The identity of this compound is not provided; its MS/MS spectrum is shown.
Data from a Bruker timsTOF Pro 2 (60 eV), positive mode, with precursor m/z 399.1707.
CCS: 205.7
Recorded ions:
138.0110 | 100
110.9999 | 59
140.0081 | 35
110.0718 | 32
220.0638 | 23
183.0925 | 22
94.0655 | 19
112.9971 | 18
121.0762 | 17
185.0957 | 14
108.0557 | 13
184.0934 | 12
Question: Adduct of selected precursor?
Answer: [M+H]+
Question: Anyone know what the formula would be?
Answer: C20H23ClN6O
Question: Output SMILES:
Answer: CC(C)c1c(NC2CCN(c3cnn(C)c3)C2=O)cnn1-c1ccc(Cl)cc1
